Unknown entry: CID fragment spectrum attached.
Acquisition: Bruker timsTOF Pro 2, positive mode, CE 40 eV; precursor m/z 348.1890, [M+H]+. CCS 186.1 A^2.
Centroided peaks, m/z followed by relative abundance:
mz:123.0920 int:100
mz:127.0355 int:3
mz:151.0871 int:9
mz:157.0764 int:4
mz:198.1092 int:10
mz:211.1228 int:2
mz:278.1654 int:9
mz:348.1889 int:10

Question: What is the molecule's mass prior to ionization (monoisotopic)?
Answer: 347.1809
Question: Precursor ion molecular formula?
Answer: C19H24F2N3O+
Question: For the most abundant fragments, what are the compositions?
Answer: 278.1654 C18H20N3+, 198.1092 C11H14F2N+, 123.0920 C7H11N2+
Question: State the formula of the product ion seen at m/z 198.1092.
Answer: C11H14F2N+
Question: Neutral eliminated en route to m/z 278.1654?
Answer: CH4F2O
Question: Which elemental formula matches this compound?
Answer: C19H23F2N3O
Question: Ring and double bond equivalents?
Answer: 9
Question: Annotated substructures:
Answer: amide, benzene ring, piperidine, pyrazole, aryl fluoride
Question: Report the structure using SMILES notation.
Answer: Cc1nn(C)c(C)c1CC(=O)N1CCCC(c2cc(F)ccc2F)C1
Question: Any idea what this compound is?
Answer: 1-[3-(2,5-difluorophenyl)piperidin-1-yl]-2-(1,3,5-trimethyl-1H-pyrazol-4-yl)ethan-1-one
